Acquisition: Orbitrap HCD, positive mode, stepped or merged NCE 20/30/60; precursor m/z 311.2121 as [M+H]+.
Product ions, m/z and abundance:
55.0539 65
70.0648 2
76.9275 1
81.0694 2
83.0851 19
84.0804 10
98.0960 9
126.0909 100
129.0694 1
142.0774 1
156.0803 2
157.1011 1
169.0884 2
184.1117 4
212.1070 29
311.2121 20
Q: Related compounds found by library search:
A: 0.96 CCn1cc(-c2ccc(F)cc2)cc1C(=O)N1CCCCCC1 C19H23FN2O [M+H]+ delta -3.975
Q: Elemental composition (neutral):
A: C20H26N2O
Q: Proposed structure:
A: c1c(-c2ccc(C)cc2)cn(CC)c1C(=O)N1CCCC(C)C1
Q: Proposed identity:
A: 1-[1-ETHYL-4-(4-METHYLPHENYL)-1H-PYRROLE-2-CARBONYL]-3-METHYLPIPERIDINE
